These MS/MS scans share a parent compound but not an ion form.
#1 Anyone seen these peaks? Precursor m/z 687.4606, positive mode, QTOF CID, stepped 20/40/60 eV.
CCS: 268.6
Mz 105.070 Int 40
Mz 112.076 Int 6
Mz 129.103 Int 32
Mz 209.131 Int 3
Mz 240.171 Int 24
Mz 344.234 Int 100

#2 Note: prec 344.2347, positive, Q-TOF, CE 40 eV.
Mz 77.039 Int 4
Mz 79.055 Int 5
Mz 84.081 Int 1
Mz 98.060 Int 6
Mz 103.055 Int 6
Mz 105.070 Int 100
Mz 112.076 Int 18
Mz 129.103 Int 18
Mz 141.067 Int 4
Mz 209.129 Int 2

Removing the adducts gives 343.2267 from 687.4606 as [2M+H]+, 343.2274 from 344.2347 as [M+H]+.
1. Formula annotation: C20H29N3O2
2. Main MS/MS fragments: from the [M+H]+ precursor, 129.103 C6H13N2O+; 112.076 C6H10NO+; 105.070 C8H9+; 103.055 C8H7+; 98.060 C5H8NO+
3. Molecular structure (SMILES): CC(c1ccccc1)N(CC1CCC1)C(=O)NC1CCC(=O)N(C)C1
